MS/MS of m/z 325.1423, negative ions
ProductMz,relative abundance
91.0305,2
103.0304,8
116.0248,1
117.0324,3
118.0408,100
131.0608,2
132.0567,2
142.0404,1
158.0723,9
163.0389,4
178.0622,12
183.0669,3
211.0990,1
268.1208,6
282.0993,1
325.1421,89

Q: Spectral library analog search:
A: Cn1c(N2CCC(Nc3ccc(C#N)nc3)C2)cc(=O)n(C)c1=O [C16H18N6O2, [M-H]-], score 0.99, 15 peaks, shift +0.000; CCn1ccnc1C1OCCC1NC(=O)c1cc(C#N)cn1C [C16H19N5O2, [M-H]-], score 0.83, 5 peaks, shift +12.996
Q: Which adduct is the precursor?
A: [M-H]-
Q: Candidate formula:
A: C16H18N6O2
Q: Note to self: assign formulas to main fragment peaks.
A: 268.1208 C14H14N5O-, 178.0622 C8H8N3O2-, 158.0723 C9H8N3-, 118.0408 C6H4N3-, 103.0304 C6H3N2-
Q: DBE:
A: 11
Q: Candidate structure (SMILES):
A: Cn1c(N2CCC(Nc3ccnc(C#N)c3)C2)cc(=O)n(C)c1=O
Q: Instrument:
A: Bruker timsTOF Pro 2
Q: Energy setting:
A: 20/40/60 eV combined
Q: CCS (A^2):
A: 182.1
